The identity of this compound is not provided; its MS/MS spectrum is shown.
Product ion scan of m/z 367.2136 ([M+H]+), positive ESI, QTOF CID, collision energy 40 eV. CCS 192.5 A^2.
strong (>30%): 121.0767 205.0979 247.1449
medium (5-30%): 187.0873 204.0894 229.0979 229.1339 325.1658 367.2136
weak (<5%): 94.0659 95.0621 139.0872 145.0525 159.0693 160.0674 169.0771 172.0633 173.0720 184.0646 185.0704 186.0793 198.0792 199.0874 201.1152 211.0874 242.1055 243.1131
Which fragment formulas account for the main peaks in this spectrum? 325.1658 C18H21N4O2+, 247.1449 C14H19N2O2+, 243.1131 C14H15N2O2+, 229.1339 C14H17N2O+, 229.0979 C13H13N2O2+, 204.0894 C11H12N2O2+, 187.0873 C11H11N2O+, 121.0767 C7H9N2+. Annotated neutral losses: C3H6 (propene) to 325.1658. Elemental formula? C21H26N4O2. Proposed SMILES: CCCOc1cccc2c(N3CCOC(Cn4cc(C)cn4)C3)ccnc12. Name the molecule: 4-{2-[(4-methyl-1H-pyrazol-1-yl)methyl]morpholin-4-yl}-8-propoxyquinoline.
